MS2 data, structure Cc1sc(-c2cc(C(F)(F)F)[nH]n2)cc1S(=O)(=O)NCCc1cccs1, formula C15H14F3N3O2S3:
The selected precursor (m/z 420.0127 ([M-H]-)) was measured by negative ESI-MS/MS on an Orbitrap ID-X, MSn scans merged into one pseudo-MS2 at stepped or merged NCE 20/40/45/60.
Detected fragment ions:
- >30%: 198.0409 / 229.0051 [C9H4F3N2S-] / 230.0129 / 231.0207 [C9H6F3N2S-]
- 5-30%: 79.9811 [H2NO2S-] / 159.0175 / 197.0331 / 309.9936 [C9H7F3N3O2S2-]
